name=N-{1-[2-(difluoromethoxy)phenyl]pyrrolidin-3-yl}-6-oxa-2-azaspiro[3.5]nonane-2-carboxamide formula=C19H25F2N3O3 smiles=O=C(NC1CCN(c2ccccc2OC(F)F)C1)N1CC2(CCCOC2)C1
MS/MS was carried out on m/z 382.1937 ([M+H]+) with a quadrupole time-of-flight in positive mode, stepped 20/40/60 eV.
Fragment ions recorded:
MAJOR (30-100%): [382.194, 255.095, 235.089]
MODERATE (5-30%): [212.089, 172.077, 144.081, 128.108]
MINOR (0-5%): [223.145, 215.083, 192.083, 187.088, 170.061, 162.092, 152.051, 120.046, 81.071]
